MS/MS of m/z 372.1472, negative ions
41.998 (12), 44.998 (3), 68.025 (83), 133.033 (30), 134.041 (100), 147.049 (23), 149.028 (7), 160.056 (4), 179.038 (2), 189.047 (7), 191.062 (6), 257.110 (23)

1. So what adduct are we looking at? [M+HCOO]-
2. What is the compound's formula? C17H18FN5O
3. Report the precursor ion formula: C18H19FN5O3-
4. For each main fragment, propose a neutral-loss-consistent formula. 257.110 C15H14FN2O-; 191.062 C10H8FN2O-; 189.047 C10H6FN2O-; 134.041 C8H5FN-; 133.033 C8H4FN-; 68.025 C2H2N3-; 41.998 CNO-
5. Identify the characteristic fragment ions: 41.998 = cyanate
6. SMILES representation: C1CCN(C(=O)c2cc3cc(F)ccc3[nH]2)CC1Cn1ccnn1
7. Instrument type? Orbitrap ID-X
8. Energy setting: NCE 60%
